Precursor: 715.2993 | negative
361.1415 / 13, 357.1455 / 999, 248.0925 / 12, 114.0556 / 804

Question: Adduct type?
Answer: [2M-H]-
Question: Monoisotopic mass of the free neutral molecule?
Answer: 358.1529
Question: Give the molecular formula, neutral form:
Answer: C19H22N2O5
Question: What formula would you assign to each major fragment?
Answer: 357.1455 C19H21N2O5-; 114.0556 C5H8NO2-
Question: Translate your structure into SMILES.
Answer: o1nc(C)c(COc2ccc(CC(=O)N3CCCC3C(=O)O)cc2)c1C
Question: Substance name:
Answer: (2R)-1-(2-{4-[(3,5-dimethyl-1,2-oxazol-4-yl)methoxy]phenyl}acetyl)pyrrolidine-2-carboxylic acid
Question: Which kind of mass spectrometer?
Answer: Bruker timsTOF Pro 2
Question: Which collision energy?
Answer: 40 eV
Question: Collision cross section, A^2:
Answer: 257.8
